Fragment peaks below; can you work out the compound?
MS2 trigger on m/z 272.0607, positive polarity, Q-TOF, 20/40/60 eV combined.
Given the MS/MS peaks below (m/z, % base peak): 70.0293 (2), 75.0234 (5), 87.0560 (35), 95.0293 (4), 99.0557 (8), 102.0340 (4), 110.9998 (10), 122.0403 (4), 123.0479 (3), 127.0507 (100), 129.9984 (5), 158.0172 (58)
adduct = [M+H]+
formula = C11H11ClFN3O2
smiles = O=C(CNc1cccc(Cl)c1F)N1CCNC1=O
